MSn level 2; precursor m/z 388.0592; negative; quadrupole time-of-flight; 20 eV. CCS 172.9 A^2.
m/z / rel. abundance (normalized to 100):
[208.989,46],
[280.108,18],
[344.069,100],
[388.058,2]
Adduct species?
[M-H]-
Which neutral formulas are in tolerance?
C15H14F3N3O4S (+2.0 ppm), C17H15ClF3NO4 (+5.9 ppm), C25H11NO4 (-6.0 ppm), C10H21Cl2N7OS2 (+9.9 ppm); 178 CHNOPSFCl formulas within 10 ppm
What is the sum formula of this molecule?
C15H14F3N3O4S
Ion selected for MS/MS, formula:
C15H13F3N3O4S-
Major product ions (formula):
344.069 C14H13F3N3O2S-, 208.989 C7H4F3O2S-
Structural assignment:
O=C(O)c1ccc(S(=O)(=O)Nc2cc3n(n2)CCCC3)cc1C(F)(F)F
